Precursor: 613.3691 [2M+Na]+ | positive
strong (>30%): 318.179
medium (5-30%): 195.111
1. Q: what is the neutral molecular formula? C15H25N3O3
2. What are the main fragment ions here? 318.179 C15H25N3NaO3+, 195.111 C8H16N2NaO2+
3. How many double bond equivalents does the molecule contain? 5
4. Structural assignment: C#CC(NC(=O)N1CCCN(CCOC)C(=O)C1)C(C)C
5. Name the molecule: 4-(2-methoxyethyl)-N-(4-methylpent-1-yn-3-yl)-3-oxo-1,4-diazepane-1-carboxamide
6. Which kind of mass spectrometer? Bruker timsTOF Pro 2
7. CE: 60 eV
8. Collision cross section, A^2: 242.8
